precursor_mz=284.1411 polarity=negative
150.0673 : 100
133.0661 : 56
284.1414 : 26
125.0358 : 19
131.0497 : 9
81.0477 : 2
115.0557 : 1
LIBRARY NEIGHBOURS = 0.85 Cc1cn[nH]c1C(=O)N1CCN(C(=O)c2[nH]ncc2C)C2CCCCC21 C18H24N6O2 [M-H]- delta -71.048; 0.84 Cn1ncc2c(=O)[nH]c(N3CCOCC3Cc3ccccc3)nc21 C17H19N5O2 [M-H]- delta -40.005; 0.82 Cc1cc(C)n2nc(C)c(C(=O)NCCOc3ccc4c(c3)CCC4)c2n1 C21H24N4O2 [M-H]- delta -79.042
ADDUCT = [M-H]-
FORMULA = C16H19N3O2
FRAGMENTS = 150.0673 C7H8N3O-, 133.0661 C9H9O-, 131.0497 C9H7O-
RDBE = 9
SMILES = Cc1c[nH]nc1C(=O)N1CCOCC1Cc1ccccc1
INSTRUMENT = Bruker timsTOF Pro 2
COLLISION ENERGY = 20 eV
CCS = 169.2
